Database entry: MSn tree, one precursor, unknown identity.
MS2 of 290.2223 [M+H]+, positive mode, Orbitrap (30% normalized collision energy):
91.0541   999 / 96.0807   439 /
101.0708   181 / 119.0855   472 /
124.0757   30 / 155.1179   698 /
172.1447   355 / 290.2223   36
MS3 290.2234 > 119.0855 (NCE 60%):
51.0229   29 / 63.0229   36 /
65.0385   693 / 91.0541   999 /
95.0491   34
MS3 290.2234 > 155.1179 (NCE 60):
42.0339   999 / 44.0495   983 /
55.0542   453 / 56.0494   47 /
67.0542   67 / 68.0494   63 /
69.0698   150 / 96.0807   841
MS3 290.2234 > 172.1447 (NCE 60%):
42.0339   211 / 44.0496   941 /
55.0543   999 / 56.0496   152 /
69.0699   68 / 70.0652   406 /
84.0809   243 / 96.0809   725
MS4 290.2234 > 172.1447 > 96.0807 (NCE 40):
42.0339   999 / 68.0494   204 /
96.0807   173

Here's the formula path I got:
C17H28N3O+ -(C8H17N3O)-> C9H11+
C17H28N3O+ -(C9H13N)-> C8H15N2O+
C17H28N3O+ -(C9H10)-> C8H18N3O+ -(C2H8N2O)-> C6H10N+
{"formula": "C17H27N3O", "smiles": "CCC(NC1CCN(CC(=O)NC)CC1)c1ccccc1"}
